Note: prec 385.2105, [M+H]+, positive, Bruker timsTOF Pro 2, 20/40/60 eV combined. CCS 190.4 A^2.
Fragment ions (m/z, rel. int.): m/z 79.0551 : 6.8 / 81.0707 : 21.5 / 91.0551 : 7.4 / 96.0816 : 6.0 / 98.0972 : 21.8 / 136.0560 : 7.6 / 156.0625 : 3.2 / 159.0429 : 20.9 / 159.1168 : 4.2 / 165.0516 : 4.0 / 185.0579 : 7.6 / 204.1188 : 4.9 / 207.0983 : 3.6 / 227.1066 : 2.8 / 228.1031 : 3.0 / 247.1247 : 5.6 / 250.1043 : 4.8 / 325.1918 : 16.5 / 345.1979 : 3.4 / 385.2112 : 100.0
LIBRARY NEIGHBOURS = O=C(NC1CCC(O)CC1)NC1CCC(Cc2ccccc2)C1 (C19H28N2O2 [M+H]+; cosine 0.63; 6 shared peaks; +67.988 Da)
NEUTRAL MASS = 384.2025
FORMULA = C20H27F3N2O2
SMILES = c1(C2(CNC(=O)NC3CCC(O)CC3)CCCC2)cccc(C(F)(F)F)c1
